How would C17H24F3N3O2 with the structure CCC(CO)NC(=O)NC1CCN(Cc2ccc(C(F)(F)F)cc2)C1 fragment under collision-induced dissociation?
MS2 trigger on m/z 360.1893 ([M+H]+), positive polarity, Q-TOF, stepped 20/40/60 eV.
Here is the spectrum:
109.045, 95 C7H6F+ / 159.042, 1000 C8H6F3+ / 228.100, 258 C12H13F3N+ / 245.127, 412 C12H16F3N2+ / 271.106, 100 C13H14F3N2O+ / 360.190, 474 C17H25F3N3O2+
Ion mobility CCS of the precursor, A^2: 185.6
